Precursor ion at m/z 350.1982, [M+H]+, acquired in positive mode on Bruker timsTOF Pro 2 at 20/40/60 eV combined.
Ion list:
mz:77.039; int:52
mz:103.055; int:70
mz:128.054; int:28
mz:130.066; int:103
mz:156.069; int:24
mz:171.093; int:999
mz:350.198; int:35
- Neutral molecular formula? C20H23N5O
- Detected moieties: benzene ring, pyridine, morpholine, pyrazole
- Candidate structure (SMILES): c1ccccc1-n1cc(CNc2cccnc2N2CCOCC2)c(C)n1
